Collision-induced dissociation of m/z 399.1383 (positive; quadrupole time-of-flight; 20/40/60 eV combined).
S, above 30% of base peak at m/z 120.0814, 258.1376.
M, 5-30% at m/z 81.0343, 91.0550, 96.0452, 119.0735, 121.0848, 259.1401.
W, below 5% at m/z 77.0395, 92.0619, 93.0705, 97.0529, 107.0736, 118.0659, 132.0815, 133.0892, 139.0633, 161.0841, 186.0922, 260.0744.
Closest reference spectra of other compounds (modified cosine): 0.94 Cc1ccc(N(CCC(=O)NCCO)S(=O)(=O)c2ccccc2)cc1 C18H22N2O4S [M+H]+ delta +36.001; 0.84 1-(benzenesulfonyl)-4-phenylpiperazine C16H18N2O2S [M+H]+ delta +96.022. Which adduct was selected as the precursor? [M+H]+. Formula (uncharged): C21H22N2O4S. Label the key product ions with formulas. 258.1376 C15H18N2O2+; 120.0814 C8H10N+; 119.0735 C8H9N+; 91.0550 C7H7+; 81.0343 C5H5O+. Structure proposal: Cc1ccc(N(CCC(=O)NCc2ccco2)S(=O)(=O)c2ccccc2)cc1.
